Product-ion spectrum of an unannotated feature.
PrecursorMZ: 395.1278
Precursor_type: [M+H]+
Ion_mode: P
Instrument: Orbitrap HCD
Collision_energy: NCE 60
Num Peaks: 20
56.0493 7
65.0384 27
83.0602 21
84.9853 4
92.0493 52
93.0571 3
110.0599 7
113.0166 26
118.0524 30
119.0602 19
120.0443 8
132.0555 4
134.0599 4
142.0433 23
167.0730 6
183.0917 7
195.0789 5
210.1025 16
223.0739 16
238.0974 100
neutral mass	394.1212
formula	C19H18N6O2S
rdbe	14
groups	amide, benzene ring
smiles	CCc1nnc(NC(=O)COc2ccc(C)cc2-n2nc3ccccc3n2)s1
